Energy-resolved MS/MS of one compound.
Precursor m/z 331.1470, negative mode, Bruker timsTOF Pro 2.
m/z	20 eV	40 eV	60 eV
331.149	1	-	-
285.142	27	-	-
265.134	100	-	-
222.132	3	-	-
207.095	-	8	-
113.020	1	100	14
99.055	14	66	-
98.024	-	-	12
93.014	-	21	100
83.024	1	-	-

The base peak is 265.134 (C14H18FN2O2-) when the collision energy is low and 93.014 (C6H2F-) when it is high.
adduct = [M+HCOO]-
formula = C14H20F2N2O2
smiles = CC(O)CNC(=O)NC(c1ccc(F)cc1F)C(C)C
